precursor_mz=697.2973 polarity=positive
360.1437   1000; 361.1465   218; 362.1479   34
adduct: [2M+Na]+
formula: C18H19N5O2
fragments: 360.1437 C18H19N5NaO2+
instrument: Bruker timsTOF Pro 2
collision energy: 20 eV
ccs: 263.5
